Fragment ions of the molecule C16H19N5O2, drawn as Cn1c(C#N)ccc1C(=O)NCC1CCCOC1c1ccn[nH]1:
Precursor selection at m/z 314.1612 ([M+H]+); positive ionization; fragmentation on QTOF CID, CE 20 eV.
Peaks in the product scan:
large (above 30% of base peak) | 153.103 [C8H13N2O+]
medium (5-30%) | 133.040 [C7H5N2O+] 135.092 [C8H11N2+] 165.103 [C9H13N2O+] 314.162 [C16H20N5O2+]
small (below 5%) | 147.092 [C9H11N2+]
